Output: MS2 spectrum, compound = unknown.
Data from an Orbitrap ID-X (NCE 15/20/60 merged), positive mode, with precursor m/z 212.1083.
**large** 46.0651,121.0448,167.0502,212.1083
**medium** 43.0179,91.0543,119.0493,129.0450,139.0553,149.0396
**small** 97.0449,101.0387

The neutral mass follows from [M+H]+ as 212.1083 - 1.0073 = 211.1010 Da.
3 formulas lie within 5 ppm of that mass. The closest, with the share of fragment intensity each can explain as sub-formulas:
C11H14FNO2 +0.8 ppm, 92%
C8H15F2NO3 -4.6 ppm, 36%
C6H15ClFN5 +4.8 ppm, 34%
m/z 167.0502 -> C9H8FO2+ (from C11H14FNO2); no match within C8H15F2NO3.
Scoring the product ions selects C11H14FNO2 (mass error +0.8 ppm, RDBE 5).
Main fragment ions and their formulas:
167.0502 C9H8FO2+, loss of dimethylamine or ethylamine (C2H7N)
121.0448 C8H6F+, loss of C3H9NO2
119.0493 C8H7O+, loss of C3H8FNO
46.0651 C2H8N+, loss of C9H7FO2
43.0179 C2H3O+, loss of C9H12FNO
Note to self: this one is CN(C)C(C)(C(=O)O)c1ccc(F)cc1, C11H14FNO2.
